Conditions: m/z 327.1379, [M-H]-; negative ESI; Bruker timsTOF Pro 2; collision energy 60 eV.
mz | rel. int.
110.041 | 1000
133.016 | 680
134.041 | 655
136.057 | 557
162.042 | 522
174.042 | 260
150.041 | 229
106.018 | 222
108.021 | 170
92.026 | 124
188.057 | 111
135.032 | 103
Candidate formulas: C16H17FN6O (+1.2 ppm), C14H27F2O2PS (+4.4 ppm), C14H29ClO4S (-7.1 ppm), C15H24F4OS (-9.8 ppm); 50 CHNOPSFCl formulas within 10 ppm
What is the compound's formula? C16H17FN6O
Note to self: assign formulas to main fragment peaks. 188.057 C8H6N5O-, 174.042 C7H4N5O-, 162.042 C6H4N5O-, 150.041 C5H4N5O-, 136.057 C8H7FN-, 134.041 C8H5FN-, 133.016 C5HN4O-, 110.041 C6H5FN-
How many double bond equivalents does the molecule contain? 11
2D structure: O=c1nc(N2CCC(Nc3ccc(F)cc3)CC2)[nH]c2[nH]ncc12
